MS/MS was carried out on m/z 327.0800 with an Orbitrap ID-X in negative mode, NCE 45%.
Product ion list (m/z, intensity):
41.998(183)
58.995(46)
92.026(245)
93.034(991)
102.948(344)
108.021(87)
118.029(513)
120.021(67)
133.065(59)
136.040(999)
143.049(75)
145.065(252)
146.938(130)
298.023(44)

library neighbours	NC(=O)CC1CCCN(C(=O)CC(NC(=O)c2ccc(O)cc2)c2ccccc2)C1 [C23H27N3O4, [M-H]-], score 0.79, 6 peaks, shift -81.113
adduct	[M-H]-
formula	C17H16N2O3S
precursor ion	C17H15N2O3S-
fragments	145.065 C10H9O-, 136.040 C7H6NO2-, 133.065 C9H9O-, 120.021 C7H4O2-, 118.029 C7H4NO-, 93.034 C6H5O-, 92.026 C6H4O-, 41.998 CNO-
name	2-hydroxy-N'-[3-(3-thietanyloxy)benzylidene]benzohydrazide
smiles	O=C(NN=Cc1cccc(OC2CSC2)c1)c1ccccc1O
